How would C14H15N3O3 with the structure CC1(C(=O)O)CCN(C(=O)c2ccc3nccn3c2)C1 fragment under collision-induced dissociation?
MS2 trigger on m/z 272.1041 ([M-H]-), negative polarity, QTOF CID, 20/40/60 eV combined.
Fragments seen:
91.0308   5
117.0461   100 = C7H5N2-
160.0520   5 = C8H6N3O-
228.1141   60 = C13H14N3O-
272.1045   44 = C14H14N3O3-
CCS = 163.7
